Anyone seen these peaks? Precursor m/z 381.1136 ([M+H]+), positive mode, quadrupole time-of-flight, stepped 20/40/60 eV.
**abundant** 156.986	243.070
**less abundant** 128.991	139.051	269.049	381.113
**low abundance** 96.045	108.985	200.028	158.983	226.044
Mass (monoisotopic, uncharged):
380.1051
Precursor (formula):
C17H19ClFN4O3+
What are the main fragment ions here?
269.049 C12H11ClFN2O2+, 243.070 C11H13ClFN2O+, 156.986 C7H3ClFO+, 128.991 C6H3ClF+
What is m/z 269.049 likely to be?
C12H11ClFN2O2+
How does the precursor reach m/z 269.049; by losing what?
C5H8N2O
Determine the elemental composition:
C17H18ClFN4O3
Equivalents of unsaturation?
10
Substructures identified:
amide; urea; benzene ring; piperazine; aryl fluoride; aryl chloride
Putative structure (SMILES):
Cc1cc(CNC(=O)N2CCN(C(=O)c3ccc(F)cc3Cl)CC2)no1
Give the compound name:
4-(2-chloro-4-fluorobenzoyl)-N-[(5-methyl-1,2-oxazol-3-yl)methyl]piperazine-1-carboxamide
